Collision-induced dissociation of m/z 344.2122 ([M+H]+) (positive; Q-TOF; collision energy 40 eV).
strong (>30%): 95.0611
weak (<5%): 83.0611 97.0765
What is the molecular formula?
C15H29N5O2S
Propose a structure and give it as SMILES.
CCCN(CCC)S(=O)(=O)N1CCN(Cc2ccnn2C)CC1
